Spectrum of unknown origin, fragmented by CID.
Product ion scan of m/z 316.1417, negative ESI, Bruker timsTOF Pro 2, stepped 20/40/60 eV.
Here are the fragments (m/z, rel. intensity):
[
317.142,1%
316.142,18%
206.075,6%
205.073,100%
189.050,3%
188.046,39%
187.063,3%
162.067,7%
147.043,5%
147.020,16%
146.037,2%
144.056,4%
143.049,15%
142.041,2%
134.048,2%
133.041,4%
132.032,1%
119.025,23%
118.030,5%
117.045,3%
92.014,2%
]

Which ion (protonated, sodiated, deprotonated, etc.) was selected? [M-H]-
Formula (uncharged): C15H19N5O3
Proposed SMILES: Cc1nn(CC(=O)NC(=O)NC2CCCC2)c(=O)c(C#N)c1C
